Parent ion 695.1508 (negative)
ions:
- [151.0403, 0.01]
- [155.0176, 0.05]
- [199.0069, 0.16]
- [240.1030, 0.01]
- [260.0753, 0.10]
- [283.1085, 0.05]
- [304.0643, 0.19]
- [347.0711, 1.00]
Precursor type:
[2M-H]-
Which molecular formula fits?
C16H16N2O5S
What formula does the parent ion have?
C32H31N4O10S2-
Can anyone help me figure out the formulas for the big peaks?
260.0753 C14H14NO2S-; 199.0069 C8H7O4S-; 155.0176 C7H7O2S-
How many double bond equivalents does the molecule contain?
10
Elucidated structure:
Cc1cc(C(=O)O)ccc1S(=O)(=O)NC(C(N)=O)c1ccccc1
Instrument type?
Bruker timsTOF Pro 2
Collision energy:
40 eV
CCS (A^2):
253.8
